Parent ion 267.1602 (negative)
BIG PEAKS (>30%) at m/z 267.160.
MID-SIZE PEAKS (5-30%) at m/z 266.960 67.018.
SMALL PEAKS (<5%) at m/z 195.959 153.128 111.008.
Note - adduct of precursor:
[M-H]-
Formula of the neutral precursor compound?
C15H24O4
Write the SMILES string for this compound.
CC1CCC(C(C)C)C(OC(=O)C2CC2C(=O)O)C1
Instrument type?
Orbitrap ID-X
Collision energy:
NCE 20
